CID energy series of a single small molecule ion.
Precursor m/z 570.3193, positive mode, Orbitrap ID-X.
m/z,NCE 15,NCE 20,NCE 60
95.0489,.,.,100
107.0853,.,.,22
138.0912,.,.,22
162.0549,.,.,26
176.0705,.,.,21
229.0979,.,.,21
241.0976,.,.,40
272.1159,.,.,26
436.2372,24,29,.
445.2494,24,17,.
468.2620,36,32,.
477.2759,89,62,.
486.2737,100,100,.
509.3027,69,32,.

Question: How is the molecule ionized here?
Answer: [M+H-H2O]+
Question: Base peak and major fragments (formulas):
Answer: 509.3027 C30H41N2O5+, 477.2759 C29H37N2O4+
Question: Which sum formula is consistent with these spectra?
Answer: C31H45N3O8
Question: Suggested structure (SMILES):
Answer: C=CCNc1c(O)cc2c(O)c1CC(C)CC(OC)C(O)C(C)C=C(C)C(OC(N)=O)C(OC)C=CC=C(C)C(=O)N2
Question: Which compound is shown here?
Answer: Retaspimycin
